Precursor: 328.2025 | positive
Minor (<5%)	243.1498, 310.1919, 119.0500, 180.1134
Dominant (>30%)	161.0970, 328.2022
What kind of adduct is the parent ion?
[M+H]+
Which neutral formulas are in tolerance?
C10H27FN7O2P (+1.3 ppm), C19H25N3O2 (+1.7 ppm), C11H29N5O4S (+3.7 ppm), C15H31ClFNO3 (-7.4 ppm), C17H24F3N3 (+9.1 ppm); 27 CHNOPSFCl formulas within 10 ppm
Neutral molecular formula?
C19H25N3O2
Seeing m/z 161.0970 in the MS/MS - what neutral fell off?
C8H13N3O
Functional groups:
secondary amine; benzene ring; imidazole
Structure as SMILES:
Cn1ccnc1C1OCCC1NCc1cccc2c1OC(C)(C)C2
MS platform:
Bruker timsTOF Pro 2
Energy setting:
20 eV
CCS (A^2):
176.3
